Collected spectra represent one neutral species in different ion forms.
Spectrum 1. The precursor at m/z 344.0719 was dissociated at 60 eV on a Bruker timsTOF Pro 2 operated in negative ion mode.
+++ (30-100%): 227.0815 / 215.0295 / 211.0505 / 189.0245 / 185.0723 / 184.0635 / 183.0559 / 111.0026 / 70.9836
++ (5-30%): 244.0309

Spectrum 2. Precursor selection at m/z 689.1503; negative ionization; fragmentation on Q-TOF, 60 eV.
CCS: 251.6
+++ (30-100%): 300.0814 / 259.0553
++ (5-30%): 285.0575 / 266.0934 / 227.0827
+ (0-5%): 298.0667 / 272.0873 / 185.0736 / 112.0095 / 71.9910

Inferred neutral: 345.0792 from 344.0719 as [M-H]-; 345.0788 from 689.1503 as [2M-H]-
1. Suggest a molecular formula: C16H15N3O4S
2. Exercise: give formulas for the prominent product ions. from the [2M-H]- precursor, 300.0814 C15H14N3O2S-, 272.0873 C14H14N3OS-
3. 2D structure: CN1C(=O)CCc2cc(C(=O)NCc3nc(C(=O)O)cs3)ccc21
